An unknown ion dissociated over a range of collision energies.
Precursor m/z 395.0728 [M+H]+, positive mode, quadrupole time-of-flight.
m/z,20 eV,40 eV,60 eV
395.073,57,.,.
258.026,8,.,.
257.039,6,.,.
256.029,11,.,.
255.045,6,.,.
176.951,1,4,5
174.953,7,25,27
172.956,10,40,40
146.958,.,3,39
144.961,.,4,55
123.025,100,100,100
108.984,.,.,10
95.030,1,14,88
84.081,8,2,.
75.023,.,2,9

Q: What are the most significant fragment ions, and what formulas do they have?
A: 256.029 C12H12Cl2NO+; 123.025 C7H4FO+; 95.030 C6H4F+
Q: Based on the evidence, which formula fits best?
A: C19H17Cl2FN2O2
Q: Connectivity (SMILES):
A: O=C(NC1CCN(C(=O)c2ccc(Cl)c(Cl)c2)CC1)c1ccc(F)cc1
Q: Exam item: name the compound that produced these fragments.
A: N-[1-(3,4-dichlorobenzoyl)piperidin-4-yl]-4-fluorobenzamide
